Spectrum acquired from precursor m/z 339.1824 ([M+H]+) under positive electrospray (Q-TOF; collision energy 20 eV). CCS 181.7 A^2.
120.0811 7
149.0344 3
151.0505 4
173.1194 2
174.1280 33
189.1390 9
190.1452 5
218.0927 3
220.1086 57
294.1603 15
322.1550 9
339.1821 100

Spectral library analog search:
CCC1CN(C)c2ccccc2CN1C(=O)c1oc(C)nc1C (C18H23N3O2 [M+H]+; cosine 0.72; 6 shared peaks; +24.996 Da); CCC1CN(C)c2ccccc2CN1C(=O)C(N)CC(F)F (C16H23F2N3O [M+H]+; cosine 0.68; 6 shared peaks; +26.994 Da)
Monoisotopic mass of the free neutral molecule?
338.1743
Which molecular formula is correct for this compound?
C19H22N4O2
Chemical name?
5-(3-ethyl-1-methyl-2,3,4,5-tetrahydro-1H-1,4-benzodiazepine-4-carbonyl)pyridine-2-carboxamide
Identify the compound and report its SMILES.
C1(CC)CN(C)c2ccccc2CN1C(=O)c1ccc(C(N)=O)nc1
